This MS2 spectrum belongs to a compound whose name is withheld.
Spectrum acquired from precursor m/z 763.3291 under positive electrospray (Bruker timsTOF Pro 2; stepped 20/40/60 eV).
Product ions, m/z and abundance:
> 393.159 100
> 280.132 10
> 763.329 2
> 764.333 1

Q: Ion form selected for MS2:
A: [2M+Na]+
Q: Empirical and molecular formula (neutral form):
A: C21H23FN2O3
Q: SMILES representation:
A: CC1(C)COc2c(C(=O)N3CCC(Oc4ncccc4F)CC3)cccc21
Q: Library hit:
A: 2-{[1-(3,3-dimethyl-2,3-dihydro-1-benzofuran-7-carbonyl)piperidin-4-yl]oxy}-3-fluoropyridine
